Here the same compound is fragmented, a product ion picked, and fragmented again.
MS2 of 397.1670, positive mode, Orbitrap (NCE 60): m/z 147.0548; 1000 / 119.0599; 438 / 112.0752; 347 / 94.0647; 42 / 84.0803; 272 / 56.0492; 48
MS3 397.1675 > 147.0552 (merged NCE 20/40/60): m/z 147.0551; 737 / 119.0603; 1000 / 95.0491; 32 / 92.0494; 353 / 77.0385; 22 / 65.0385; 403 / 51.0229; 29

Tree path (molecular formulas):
C21H22FN4O3+ -(C13H15FN2O2)-> C8H7N2O+
adduct	[M+H]+
formula	C21H21FN4O3
smiles	O=C(Nc1cccc(F)c1)C1CCN(C(=O)Cn2c(=O)[nH]c3ccccc32)CC1
